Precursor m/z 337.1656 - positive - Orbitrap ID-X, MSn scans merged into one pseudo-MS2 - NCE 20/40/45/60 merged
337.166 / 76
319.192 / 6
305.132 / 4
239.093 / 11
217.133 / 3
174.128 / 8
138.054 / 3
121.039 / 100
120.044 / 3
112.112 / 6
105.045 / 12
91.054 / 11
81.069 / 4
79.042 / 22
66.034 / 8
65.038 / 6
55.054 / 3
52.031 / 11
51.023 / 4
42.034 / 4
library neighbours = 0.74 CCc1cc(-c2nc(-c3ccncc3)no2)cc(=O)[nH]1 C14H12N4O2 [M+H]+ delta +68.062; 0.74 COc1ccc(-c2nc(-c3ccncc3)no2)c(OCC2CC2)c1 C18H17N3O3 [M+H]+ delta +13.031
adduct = [M+H]+
neutral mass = 336.1586
formula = C19H20N4O2
precursor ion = C19H21N4O2+
smiles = CC(C)CCC(=O)Nc1ccccc1-c1nc(-c2ccncc2)no1
